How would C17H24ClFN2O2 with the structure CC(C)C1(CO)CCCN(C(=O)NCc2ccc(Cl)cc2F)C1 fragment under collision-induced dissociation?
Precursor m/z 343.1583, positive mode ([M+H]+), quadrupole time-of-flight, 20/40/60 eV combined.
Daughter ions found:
69.0702/5%,
70.0656/11%,
81.0701/15%,
82.0671/5%,
84.0811/24%,
98.0968/15%,
109.1016/12%,
112.1125/6%,
123.1174/6%,
140.1441/91%,
143.0066/29%,
158.1547/82%,
184.1341/41%,
325.1479/10%,
343.1590/100%
Ion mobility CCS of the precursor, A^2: 179.3
